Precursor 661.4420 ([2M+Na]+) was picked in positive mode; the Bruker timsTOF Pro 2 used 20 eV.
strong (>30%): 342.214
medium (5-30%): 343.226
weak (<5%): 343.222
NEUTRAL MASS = 319.2260
FORMULA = C18H29N3O2
